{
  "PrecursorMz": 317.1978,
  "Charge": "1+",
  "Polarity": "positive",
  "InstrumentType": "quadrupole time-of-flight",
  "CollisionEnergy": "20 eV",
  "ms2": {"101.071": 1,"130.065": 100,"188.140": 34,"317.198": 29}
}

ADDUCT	[M+H]+
NEUTRAL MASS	316.1899
CANDIDATE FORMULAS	C10H24N10S (-0.3 ppm), C14H25FN4O3 (-1.7 ppm), C17H24N4O2 (+1.9 ppm), C15H29N2O3P (-3.3 ppm), C14H28N4O2S (-8.8 ppm); 18 CHNOPSFCl formulas within 10 ppm
FORMULA	C17H24N4O2
FRAGMENTS	188.140 C8H18N3O2+, 130.065 C9H8N+
SMILES	CN(CC(N)=O)CC1CN(Cc2cccc3[nH]ccc23)CCO1
